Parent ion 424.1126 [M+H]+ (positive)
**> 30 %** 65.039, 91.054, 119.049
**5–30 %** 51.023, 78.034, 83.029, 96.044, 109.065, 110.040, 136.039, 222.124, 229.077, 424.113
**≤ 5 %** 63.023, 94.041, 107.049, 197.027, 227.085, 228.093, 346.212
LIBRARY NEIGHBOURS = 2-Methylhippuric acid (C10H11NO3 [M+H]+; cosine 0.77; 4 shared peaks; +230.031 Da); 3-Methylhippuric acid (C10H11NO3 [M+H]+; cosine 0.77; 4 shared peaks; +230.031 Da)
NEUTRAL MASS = 423.1053
FORMULA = C22H18FN3O3S
FRAGMENTS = 228.093 C13H11FN3+; 119.049 C8H7O+; 91.054 C7H7+
GROUPS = amide; sulfone; benzene ring; imidazole; aryl fluoride
SMILES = Cc1ccc(S(C)(=O)=O)cc1C(=O)Nc1ccc(-c2nc3c(F)cccc3[nH]2)cc1
NAME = N-[4-(4-fluoro-1H-1,3-benzodiazol-2-yl)phenyl]-5-methanesulfonyl-2-methylbenzamide
INSTRUMENT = Orbitrap ID-X, MSn scans merged into one pseudo-MS2
COLLISION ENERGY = NCE 20/40/60 merged
